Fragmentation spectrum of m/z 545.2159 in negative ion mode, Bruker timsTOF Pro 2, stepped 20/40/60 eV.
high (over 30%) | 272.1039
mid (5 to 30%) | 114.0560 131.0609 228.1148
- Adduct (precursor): [2M-H]-
- Formula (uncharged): C14H15N3O3
- Product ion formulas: 272.1039 C14H14N3O3-, 228.1148 C13H14N3O-, 114.0560 C5H8NO2-
- Any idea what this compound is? 1-[2-(1H-indazol-1-yl)acetyl]pyrrolidine-3-carboxylic acid
- SMILES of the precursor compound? O=C(O)C1CCN(C(=O)Cn2ncc3ccccc32)C1
